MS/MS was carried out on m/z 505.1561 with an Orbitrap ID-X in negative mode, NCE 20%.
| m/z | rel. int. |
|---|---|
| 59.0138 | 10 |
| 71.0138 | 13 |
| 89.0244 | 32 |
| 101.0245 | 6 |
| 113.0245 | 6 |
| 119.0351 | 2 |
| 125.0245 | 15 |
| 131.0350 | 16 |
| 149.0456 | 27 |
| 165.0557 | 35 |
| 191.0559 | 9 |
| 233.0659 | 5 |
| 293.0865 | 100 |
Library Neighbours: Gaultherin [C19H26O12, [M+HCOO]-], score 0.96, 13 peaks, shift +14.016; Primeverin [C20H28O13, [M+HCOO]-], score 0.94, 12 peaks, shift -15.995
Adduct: [M+HCOO]-
Candidate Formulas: C20H28O12 (-0.4 ppm), C19H29ClF4N2O2S (+1.0 ppm), C26H17FN8 (+4.1 ppm), C27H22F2N2O3 (-4.2 ppm), C19H24ClF3N6O2 (-4.9 ppm); 143 CHNOPSFCl formulas within 5 ppm
Formula: C20H28O12
Diagnostic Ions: 113.0245 = hexuronic-acid or hexose ring fragment, 59.0138 = acetate or sugar cross-ring ion
Class: Organooxygen compounds / Carbohydrates and carbohydrate conjugates
Smiles: COc1cc(C(C)=O)ccc1OC1OC(COC2OCC(O)C(O)C2O)C(O)C(O)C1O
Name: Neolloydosin
